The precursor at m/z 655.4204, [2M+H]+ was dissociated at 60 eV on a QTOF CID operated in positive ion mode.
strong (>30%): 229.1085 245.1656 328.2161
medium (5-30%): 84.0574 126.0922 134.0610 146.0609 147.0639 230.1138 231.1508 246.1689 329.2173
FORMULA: C18H25N5O
FRAGMENTS: 328.2161 C18H26N5O+, 245.1656 C15H21N2O+, 231.1508 C14H19N2O+, 229.1085 C12H13N4O+, 146.0609 C9H8NO+, 134.0610 C8H8NO+, 126.0922 C7H12NO+, 84.0574 C3H6N3+
SMILES: Cc1cc(C(=O)N2CCCC(C)C2)ccc1NCc1ncnn1C
